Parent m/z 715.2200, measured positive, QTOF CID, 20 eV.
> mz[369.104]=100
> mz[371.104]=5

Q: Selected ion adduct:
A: [2M+Na]+
Q: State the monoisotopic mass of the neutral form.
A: 346.1151
Q: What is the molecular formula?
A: C18H19FN2O2S
Q: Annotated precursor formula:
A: C36H38F2N4NaO4S2+
